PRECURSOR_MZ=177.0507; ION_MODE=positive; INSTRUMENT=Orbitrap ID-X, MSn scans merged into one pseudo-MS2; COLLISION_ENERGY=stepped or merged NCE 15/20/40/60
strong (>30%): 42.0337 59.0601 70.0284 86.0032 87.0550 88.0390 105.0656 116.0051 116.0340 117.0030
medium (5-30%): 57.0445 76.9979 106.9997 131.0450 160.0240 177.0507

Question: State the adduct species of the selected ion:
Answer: [M+H]+
Question: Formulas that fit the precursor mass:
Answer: C5H8N2O5 (+0.6 ppm), C11H6F2 (-1.9 ppm), C6H12N2S2 (-4.4 ppm), C8H13ClS (+4.4 ppm)
Question: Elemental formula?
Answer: C5H8N2O5
Question: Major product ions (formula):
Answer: 116.0340 C4H6NO3+; 88.0390 C3H6NO2+; 87.0550 C3H7N2O+; 70.0284 C3H4NO+; 59.0601 C2H7N2+
Question: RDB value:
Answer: 3
Question: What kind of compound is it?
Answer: Carboxylic acids and derivatives / Amino acids, peptides, and analogues
Question: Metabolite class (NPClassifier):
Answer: Amino acids and Peptides / Small peptides / Aminoacids
Question: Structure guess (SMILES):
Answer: NC(CNC(=O)C(=O)O)C(=O)O
Question: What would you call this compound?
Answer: Dencichin
Question: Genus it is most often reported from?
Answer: Lathyrus
